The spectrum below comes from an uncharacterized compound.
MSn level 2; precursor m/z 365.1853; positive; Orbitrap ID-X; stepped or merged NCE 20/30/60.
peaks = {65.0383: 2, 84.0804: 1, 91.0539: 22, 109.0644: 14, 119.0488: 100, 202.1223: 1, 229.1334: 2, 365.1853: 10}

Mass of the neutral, [M+H]+ basis: 365.1853 - 1.0073 = 364.1780 Da
Neutral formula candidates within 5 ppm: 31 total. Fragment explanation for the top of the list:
C17H25ClN6O +0.5 ppm, 100%
C12H22F2N8O3 -0.7 ppm, 100%
C16H25N6O2P +1.0 ppm, 100%
C22H24N2O3 -1.8 ppm, 100%
C15H21FN8O2 +2.4 ppm, 100%
Rather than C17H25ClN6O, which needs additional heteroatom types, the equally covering C22H24N2O3 is selected (-1.8 ppm, RDBE 12).
Product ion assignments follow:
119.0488 C8H7O+, loss of C14H18N2O2
109.0644 C7H9O+, loss of C15H16N2O2
91.0539 C7H7+, loss of C15H18N2O3; benzyl/tropylium
Assign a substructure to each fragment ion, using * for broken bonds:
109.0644 *Cc1ccccc1O*
91.0539 *c1ccc(C)cc1
Structure: O=C(NC1CCN(C(=O)c2ccc(C)cc2)CC1)C1Cc2ccccc2O1 (C22H24N2O3).
Stereochemistry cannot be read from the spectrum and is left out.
